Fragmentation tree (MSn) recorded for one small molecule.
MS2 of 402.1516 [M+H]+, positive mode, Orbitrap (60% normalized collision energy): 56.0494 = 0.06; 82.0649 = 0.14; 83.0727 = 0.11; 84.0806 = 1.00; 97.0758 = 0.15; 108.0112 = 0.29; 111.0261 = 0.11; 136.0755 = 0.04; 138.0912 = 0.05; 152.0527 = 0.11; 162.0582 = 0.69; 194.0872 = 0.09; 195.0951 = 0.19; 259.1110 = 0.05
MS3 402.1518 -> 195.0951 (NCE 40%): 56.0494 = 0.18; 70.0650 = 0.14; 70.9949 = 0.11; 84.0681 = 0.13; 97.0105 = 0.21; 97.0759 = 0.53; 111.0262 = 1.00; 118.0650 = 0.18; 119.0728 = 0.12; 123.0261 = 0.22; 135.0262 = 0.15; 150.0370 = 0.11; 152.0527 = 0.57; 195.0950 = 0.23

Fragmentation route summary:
C17H28N3O4S2+ -(C7H13NO4S)-> C10H15N2S+
Based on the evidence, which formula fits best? C17H27N3O4S2. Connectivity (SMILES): CS(=O)(=O)N1CCC(C(=O)N2CCN(CC(O)c3cccs3)CC2)CC1.
